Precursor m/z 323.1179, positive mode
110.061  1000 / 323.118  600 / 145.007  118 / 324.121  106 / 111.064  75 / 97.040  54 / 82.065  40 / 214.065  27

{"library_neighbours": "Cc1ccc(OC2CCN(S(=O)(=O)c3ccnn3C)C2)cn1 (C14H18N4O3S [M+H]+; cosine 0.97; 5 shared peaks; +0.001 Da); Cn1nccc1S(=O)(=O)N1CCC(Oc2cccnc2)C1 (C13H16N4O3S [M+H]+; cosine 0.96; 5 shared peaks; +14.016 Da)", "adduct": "[M+H]+", "formula": "C14H18N4O3S", "fragments": "145.007 C4H5N2O2S+, 110.061 C6H8NO+, 82.065 C5H8N+", "smiles": "Cc1ncccc1OC1CCN(S(=O)(=O)c2ccnn2C)C1", "instrument": "Bruker timsTOF Pro 2", "collision_energy": "20/40/60 eV combined", "ccs": "170.6"}
